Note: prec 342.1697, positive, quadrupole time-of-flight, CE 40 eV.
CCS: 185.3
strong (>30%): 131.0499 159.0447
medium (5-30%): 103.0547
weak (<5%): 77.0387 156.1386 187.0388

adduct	[M+H]+
neutral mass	341.1627
precursor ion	C20H24NO4+
fragments	159.0447 C10H7O2+, 131.0499 C9H7O+, 103.0547 C8H7+
diagnostic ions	77.0387 = phenyl
formula	C20H23NO4
rdbe	10
groups	amide; benzene ring; piperidine
smiles	Cc1c(C(=O)N2CCC(C3CCOC3)CC2)oc(=O)c2ccccc12
name	4-methyl-3-[4-(oxolan-3-yl)piperidine-1-carbonyl]-1H-isochromen-1-one
